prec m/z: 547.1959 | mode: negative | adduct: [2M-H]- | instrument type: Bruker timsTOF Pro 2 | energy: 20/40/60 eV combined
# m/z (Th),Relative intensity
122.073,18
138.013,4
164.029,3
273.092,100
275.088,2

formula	C12H14N6S
rdbe	9
smiles	Cc1nc(C2CCN(c3snc(C)c3C#N)C2)n[nH]1
